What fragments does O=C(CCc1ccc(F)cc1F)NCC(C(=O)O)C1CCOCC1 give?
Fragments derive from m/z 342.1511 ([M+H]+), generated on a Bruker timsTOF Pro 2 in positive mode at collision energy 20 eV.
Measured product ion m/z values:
83.049  4%
95.050  33%
95.086  7%
127.076  4%
138.091  2%
139.076  100%
141.051  5%
156.102  28%
157.087  2%
169.046  3%
174.113  6%
186.073  11%
198.073  6%
296.146  4%
324.141  89%
342.152  4%
